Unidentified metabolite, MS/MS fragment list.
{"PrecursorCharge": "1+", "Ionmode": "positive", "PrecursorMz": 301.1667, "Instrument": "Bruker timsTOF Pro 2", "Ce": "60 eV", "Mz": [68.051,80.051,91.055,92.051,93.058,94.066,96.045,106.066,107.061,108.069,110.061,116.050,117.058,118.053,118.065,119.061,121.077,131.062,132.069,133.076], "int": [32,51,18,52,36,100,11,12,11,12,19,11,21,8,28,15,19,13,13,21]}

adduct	[M+H]+
formula	C16H20N4O2
rdbe	9
smiles	Cc1noc(C)c1CNC1CC(=O)N(C)C1c1cccnc1
